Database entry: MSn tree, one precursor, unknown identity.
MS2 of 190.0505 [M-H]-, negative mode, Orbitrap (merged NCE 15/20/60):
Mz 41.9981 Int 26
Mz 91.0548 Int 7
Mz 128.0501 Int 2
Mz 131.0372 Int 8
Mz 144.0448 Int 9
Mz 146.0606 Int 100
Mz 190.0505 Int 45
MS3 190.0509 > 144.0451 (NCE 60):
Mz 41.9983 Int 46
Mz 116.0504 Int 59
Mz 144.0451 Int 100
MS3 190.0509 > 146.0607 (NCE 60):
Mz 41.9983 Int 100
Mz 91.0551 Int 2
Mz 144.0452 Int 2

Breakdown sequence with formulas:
C10H8NO3- -(CH2O2)-> C9H6NO-
C10H8NO3- -(CO2)-> C9H8NO-
Q: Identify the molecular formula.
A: C10H9NO3
Q: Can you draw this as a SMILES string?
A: c1cccc2c1C(=O)N(CC(=O)O)C2
